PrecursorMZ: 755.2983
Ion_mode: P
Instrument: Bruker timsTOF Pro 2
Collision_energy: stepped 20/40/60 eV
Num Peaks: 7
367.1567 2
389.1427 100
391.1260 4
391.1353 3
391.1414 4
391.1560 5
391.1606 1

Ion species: [2M+Na]+. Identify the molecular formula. C17H26N4OS2.
